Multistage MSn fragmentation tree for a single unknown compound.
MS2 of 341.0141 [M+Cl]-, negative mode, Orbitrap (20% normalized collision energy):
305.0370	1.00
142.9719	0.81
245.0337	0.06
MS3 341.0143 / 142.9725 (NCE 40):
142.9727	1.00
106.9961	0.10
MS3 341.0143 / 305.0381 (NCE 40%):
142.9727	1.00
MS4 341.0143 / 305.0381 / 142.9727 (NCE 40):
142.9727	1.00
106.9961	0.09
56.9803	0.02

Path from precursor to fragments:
C12H11Cl2N6S-, minus C6H7ClN6 gives C6H4ClS-
C12H11Cl2N6S-, minus ClH gives C12H10ClN6S-, minus C6H6N6 gives C6H4ClS-
Candidate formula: C12H11ClN6S
Structure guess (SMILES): Clc1ccc(SCCNc2ccc3nnnn3n2)cc1
